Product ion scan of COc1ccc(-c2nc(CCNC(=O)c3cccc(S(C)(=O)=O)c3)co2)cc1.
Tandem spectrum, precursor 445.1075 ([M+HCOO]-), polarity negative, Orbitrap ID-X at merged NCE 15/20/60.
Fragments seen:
399.102:100[C20H19N2O5S-] 78.985:61[CH3O2S-] 44.998:51 155.017:11[C7H7O2S-] 63.962:9[O2S-] 41.998:4[CNO-] 92.026:4[C6H4O-] 228.053:3 139.993:3[C6H4O2S-]
